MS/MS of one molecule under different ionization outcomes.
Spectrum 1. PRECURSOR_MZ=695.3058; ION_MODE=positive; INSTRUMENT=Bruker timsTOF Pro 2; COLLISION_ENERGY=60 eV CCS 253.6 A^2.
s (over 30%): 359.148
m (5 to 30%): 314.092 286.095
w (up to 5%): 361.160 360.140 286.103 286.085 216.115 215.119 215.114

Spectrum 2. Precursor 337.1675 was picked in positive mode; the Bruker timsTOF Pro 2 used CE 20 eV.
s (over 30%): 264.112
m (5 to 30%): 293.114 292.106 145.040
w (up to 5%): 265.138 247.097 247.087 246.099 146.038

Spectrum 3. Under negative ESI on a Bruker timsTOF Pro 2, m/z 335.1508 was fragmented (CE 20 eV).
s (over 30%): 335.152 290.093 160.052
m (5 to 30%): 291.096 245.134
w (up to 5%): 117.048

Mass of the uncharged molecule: 336.1583 from 695.3058 as [2M+Na]+, 336.1602 from 337.1675 as [M+H]+, 336.1581 from 335.1508 as [M-H]-.
Question: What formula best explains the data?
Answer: C19H20N4O2
Question: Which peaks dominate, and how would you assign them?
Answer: from the [M+H]+ precursor, 293.114 C17H15N3O2+; 292.106 C17H14N3O2+; 264.112 C16H14N3O+; 247.087 C16H11N2O+; 145.040 C8H5N2O+
Question: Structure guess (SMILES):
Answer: CN(C)C(=O)C(Cc1ccccc1)NC(=O)c1cccc2cn[nH]c12
Question: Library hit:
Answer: 2-[(1H-indazol-7-yl)formamido]-N,N-dimethyl-3-phenylpropanamide
